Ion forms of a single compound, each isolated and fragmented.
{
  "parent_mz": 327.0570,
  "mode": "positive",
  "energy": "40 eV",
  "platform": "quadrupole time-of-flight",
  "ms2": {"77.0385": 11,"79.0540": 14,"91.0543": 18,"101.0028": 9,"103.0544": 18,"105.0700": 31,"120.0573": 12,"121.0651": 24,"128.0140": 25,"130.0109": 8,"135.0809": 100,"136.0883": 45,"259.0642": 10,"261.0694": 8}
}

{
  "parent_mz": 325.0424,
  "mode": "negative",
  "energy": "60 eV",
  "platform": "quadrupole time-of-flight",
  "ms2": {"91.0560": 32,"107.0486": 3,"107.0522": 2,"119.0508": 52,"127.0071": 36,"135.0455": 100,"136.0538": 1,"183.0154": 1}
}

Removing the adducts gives 326.0497 from 327.0570 as [M+H]+, 326.0497 from 325.0424 as [M-H]-.
Chemical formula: C14H15ClN2O3S
Fragment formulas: from the [M-H]- precursor, 127.0071 C5H4ClN2-, 119.0508 C8H7O-, 91.0560 C7H7-
Write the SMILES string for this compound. COc1cc(S(=O)(=O)Nc2ccc(Cl)cn2)c(C)cc1C
Which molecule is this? N-(5-chloropyridin-2-yl)-5-methoxy-2,4-dimethylbenzene-1-sulfonamide
